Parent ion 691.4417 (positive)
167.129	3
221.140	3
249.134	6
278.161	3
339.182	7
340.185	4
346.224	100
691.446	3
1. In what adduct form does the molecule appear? [2M+H]+
2. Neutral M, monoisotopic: 345.2165
3. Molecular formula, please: C18H27N5O2
4. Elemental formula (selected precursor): C36H55N10O4+
5. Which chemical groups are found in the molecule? amide, lactam
6. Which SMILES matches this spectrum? c12nnc(C(C)C)n1CCN(C(=O)C1CC(=O)N(C3CCCC3)C1)C2
7. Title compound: 1-cyclopentyl-4-[3-(propan-2-yl)-5H,6H,7H,8H-[1,2,4]triazolo[4,3-a]pyrazine-7-carbonyl]pyrrolidin-2-one
8. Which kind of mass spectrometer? Bruker timsTOF Pro 2
9. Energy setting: stepped 20/40/60 eV
10. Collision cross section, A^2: 258.0
